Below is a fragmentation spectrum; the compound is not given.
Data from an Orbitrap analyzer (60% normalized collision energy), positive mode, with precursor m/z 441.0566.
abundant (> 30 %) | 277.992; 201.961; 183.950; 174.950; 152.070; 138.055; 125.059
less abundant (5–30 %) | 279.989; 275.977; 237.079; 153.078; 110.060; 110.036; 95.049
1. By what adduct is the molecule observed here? [M+H]+
2. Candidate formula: C20H17BrN4O3
3. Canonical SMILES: COc1ccc(Nc2c(-c3ccccc3O)nc3cnc(Br)cn23)cc1OC
